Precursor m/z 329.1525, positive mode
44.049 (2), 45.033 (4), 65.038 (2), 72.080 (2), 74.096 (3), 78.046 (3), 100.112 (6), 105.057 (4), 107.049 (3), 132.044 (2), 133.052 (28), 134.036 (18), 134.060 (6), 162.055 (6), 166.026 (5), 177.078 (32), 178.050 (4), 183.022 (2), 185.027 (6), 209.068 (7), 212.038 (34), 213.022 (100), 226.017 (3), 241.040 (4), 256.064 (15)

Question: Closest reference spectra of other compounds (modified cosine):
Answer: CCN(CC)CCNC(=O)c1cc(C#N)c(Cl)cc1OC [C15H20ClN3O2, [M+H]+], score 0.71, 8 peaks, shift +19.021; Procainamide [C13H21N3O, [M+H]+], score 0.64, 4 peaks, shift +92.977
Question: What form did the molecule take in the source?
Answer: [M+H]+
Question: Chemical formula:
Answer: C15H24N2O4S
Question: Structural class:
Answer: Benzene and substituted derivatives / Benzenesulfonyl compounds
Question: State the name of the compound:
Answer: tiapride
Question: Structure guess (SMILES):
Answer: CCN(CC)CCNC(=O)c1cc(S(C)(=O)=O)ccc1OC
Question: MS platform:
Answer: Orbitrap ID-X
Question: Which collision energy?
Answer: 60% (normalized)
